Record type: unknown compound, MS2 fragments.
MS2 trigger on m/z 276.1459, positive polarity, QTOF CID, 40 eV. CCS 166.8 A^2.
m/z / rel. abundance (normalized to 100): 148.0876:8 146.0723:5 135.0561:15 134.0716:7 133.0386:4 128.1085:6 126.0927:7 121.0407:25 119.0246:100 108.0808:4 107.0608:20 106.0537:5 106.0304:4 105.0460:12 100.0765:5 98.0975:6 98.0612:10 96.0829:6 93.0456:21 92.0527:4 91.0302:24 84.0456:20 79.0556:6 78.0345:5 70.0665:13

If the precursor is [M+H]+, then M = 276.1459 - 1.0073 = 275.1386 Da.
Formula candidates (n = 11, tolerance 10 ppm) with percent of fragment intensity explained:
C13H17N5O2 +1.4 ppm, 99%
C10H18FN5O3 -2.7 ppm, 42%
C8H18ClN9 +4.6 ppm, 69%
C11H22N3O3P -4.6 ppm, 39%
No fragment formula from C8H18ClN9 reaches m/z 84.0456, yet C13H17N5O2 explains it as C4H6NO+.
Taking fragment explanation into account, C13H17N5O2 ranks highest (+1.4 ppm; RDBE 8).
What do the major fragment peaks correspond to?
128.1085 C7H14NO+, loss of C6H4N4O
126.0927 C7H12NO+, loss of C6H6N4O
98.0975 C6H12N+, loss of C7H6N4O2
98.0612 C5H8NO+, loss of C8H10N4O
84.0456 C4H6NO+, loss of C9H12N4O
79.0556 C6H7+, loss of C7H11N5O2
70.0665 C4H8N+, loss of C9H10N4O2
Substructures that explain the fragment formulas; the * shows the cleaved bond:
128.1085 *N1CCCOC(CC)C1
126.0927 *N1CCCOC(CC)C1
98.0612 *C1CN(*)CCCO1
Note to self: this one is CCC1CN(C(=O)c2ccc3nnnn3c2)CCCO1, C13H17N5O2.
